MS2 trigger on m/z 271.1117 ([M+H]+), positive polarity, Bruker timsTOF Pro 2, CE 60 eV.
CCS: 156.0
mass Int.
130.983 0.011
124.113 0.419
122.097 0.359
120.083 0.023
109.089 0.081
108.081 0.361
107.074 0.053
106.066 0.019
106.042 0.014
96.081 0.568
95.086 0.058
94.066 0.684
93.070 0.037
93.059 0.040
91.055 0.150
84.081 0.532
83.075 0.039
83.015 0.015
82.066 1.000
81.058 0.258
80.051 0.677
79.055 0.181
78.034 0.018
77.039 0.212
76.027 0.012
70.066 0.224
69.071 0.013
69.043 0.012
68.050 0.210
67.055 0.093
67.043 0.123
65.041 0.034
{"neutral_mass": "270.1038", "formula": "C12H18N2O3S", "smiles": "C=CCN1CCC(NS(=O)(=O)c2ccco2)CC1"}
